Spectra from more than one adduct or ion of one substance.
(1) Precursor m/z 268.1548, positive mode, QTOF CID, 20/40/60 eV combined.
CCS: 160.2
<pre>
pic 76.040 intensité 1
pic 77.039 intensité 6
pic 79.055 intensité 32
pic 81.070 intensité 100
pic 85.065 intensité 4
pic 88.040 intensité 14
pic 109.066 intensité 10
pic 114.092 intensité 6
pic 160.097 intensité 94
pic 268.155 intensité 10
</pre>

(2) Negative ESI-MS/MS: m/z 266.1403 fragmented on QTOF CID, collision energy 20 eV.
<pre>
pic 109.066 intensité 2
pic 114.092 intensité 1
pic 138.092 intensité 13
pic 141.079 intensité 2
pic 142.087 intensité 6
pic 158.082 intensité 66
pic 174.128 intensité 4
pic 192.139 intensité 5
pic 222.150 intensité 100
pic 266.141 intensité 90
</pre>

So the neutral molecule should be 267.1475 from 268.1548 as [M+H]+, 267.1476 from 266.1403 as [M-H]-.
Question: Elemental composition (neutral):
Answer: C14H21NO4
Question: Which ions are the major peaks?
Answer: from the [M+H]+ precursor, 160.097 C7H14NO3+, 109.066 C7H9O+, 88.040 C3H6NO2+, 81.070 C6H9+, 79.055 C6H7+
Question: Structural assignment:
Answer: C1=CCCC(C(=O)N(CC(=O)O)C2CCOCC2)C1
Question: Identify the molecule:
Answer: 2-[1-(cyclohex-3-en-1-yl)-N-(oxan-4-yl)formamido]acetic acid
